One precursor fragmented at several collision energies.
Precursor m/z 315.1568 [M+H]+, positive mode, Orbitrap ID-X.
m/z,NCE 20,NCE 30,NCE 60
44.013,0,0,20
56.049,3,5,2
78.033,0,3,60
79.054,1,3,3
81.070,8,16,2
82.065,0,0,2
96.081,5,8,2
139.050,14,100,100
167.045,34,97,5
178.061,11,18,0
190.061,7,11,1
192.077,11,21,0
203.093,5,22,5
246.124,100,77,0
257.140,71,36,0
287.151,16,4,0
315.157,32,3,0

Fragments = 246.124 C13H16N3O2+; 192.077 C9H10N3O2+; 190.061 C9H8N3O2+; 178.061 C8H8N3O2+; 81.070 C6H9+; 78.033 C5H4N+; 44.013 CH2NO+
Formula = C15H18N6O2
Smiles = NC(=O)c1ccc(C(=O)N2CCCC(Cn3ccnn3)C2)nc1
